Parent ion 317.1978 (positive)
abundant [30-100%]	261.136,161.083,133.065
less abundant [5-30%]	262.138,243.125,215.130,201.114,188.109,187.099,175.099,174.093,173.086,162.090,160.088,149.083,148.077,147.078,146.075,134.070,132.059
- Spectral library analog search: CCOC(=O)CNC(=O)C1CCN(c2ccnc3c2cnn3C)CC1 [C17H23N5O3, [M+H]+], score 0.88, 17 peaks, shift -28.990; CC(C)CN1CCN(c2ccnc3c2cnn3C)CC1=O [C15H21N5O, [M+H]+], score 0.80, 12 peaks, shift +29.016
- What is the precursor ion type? [M+H]+
- Which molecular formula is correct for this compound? C17H24N4O2
- Main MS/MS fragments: 261.136 C13H17N4O2+; 215.130 C12H15N4+; 187.099 C10H11N4+; 161.083 C8H9N4+; 148.077 C9H10NO+
- Report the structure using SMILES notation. Cn1ncc2c(N3CCC(C(=O)OC(C)(C)C)CC3)ccnc21
- Which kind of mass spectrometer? Bruker timsTOF Pro 2
- CE: 60 eV
- CCS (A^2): 180.5
